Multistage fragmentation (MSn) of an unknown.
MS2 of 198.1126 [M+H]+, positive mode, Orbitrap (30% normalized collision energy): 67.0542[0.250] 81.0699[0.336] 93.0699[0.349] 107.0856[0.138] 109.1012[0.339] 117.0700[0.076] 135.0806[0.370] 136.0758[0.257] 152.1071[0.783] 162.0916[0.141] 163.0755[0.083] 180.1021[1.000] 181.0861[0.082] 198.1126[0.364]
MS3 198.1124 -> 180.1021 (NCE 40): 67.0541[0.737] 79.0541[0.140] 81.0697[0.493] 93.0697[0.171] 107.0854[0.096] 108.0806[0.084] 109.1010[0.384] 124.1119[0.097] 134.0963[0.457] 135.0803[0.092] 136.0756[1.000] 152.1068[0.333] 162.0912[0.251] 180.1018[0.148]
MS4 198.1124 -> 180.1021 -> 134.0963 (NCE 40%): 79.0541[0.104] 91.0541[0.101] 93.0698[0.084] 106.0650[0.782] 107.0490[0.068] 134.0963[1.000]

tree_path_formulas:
C10H16NO3+ -(H2O)-> C10H14NO2+ -(CH2O2)-> C9H12N+
{"formula": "C10H15NO3", "smiles": "O=C1CC(C(=O)O)C2CCCCC2N1"}
